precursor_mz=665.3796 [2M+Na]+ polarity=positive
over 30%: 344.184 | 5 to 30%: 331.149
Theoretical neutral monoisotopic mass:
321.1940
Suggest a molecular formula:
C18H27NO4
Which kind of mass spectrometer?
Bruker timsTOF Pro 2
Which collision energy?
40 eV
Collision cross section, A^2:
252.9
